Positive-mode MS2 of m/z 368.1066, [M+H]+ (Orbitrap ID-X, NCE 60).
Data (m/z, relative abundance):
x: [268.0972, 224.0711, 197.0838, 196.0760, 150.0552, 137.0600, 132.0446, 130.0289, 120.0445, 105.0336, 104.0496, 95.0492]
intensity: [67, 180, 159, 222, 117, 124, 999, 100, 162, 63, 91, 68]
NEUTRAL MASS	367.0991
PRECURSOR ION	C19H18N3O3S+
FRAGMENTS	224.0711 C14H10NO2+, 196.0760 C13H10NO+, 132.0446 C8H6NO+
DIAGNOSTIC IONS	105.0336 = benzoyl
FORMULA	C19H17N3O3S
RDBE	13
GROUPS	amide, methoxy, benzene ring, thiazole
SMILES	COc1cccc(C=Nc2ccccc2C(=O)Nc2nccs2)c1OC
